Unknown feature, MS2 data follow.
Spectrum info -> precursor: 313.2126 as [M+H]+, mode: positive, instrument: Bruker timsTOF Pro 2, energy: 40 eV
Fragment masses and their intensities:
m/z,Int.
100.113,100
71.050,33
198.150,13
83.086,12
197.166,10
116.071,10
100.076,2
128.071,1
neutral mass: 312.2049
precursor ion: C16H29N2O4+
fragments: 198.150 C11H20NO2+; 197.166 C11H21N2O+; 116.071 C5H10NO2+; 100.113 C6H14N+; 83.086 C6H11+; 71.050 C4H7O+
formula: C16H28N2O4
rdbe: 4
groups: amide
smiles: CCCC(C)(CNC(=O)C1CCCO1)NC(=O)C1CCCO1
